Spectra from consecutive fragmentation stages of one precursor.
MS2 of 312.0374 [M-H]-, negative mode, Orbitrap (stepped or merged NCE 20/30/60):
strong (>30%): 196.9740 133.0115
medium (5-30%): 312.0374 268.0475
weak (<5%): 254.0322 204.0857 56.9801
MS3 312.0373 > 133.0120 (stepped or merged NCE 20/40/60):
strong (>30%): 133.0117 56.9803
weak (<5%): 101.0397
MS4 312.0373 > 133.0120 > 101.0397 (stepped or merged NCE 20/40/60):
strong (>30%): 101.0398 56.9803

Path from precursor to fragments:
C13H14NO4S2- -(C5H9NO4S)-> C8H5S- -(S)-> C8H5-
Predicted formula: C13H15NO4S2
Give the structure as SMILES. c1ccc2c(S(=O)(=O)N(CCC)CC(=O)O)csc2c1
